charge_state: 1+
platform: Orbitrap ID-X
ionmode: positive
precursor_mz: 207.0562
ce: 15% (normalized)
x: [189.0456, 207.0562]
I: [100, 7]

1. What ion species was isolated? [M+H]+
2. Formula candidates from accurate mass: C10H7FN2O2 (-1.1 ppm), C7H11ClF4 (+1.9 ppm), C5H8ClFN6 (+3.0 ppm), C11H11O2P (-3.6 ppm), C12H11ClO (-4.5 ppm); 6 CHNOPSFCl formulas within 5 ppm
3. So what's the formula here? C10H7FN2O2
4. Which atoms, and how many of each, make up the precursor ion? C10H8FN2O2+
5. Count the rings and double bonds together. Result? 8
6. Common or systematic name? 2-fluoro-6-(1H-pyrazol-1-yl)benzoic acid
7. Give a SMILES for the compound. c1cnn(-c2cccc(F)c2C(=O)O)c1
